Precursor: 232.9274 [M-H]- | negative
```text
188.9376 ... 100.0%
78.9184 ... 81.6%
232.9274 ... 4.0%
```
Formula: C7H7BrO2S
Precursor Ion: C7H6BrO2S-
Neutral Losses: CO2 (carbon dioxide) to 188.9376
Groups: carboxylic acid, thiophene, aryl bromide
Smiles: CCc1sc(C(=O)O)cc1Br
Instrument: Orbitrap ID-X
Collision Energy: merged NCE 15/20/60
